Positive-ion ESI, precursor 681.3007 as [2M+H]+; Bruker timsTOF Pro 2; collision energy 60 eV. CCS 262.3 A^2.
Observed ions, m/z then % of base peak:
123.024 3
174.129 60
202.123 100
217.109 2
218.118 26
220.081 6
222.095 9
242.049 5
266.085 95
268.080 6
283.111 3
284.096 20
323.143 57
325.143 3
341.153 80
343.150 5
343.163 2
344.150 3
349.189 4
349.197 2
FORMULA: C16H24N2O4S
SMILES: OC(C)CNS(=O)(=O)c1ccc(C(=O)N2CCCCCC2)cc1
